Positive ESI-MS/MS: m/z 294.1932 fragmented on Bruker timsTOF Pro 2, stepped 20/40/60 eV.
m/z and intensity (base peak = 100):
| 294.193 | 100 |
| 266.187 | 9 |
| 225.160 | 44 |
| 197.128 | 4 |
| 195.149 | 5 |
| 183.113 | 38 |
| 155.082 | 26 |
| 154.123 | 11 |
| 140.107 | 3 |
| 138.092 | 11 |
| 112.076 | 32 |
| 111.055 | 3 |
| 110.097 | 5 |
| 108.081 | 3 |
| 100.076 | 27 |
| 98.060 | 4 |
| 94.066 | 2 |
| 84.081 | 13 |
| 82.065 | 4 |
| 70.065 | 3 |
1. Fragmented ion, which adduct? [M+H]+
2. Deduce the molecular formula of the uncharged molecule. C14H23N5O2
3. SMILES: CC1CN(C(=O)CCn2ccnn2)CC1N1CCOCC1
